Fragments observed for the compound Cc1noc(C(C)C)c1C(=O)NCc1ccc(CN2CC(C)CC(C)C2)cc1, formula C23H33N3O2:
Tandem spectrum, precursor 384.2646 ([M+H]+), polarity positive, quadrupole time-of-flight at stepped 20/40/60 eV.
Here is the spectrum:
+++, over 30%: 152.071 [C8H10NO2+] 384.265 [C23H34N3O2+]
++, 5 to 30%: 82.029 [C4H4NO+] 126.092 [C7H12NO+] 271.145 [C16H19N2O2+]
+, up to 5%: 112.113 [C7H14N+] 114.128 [C7H16N+]
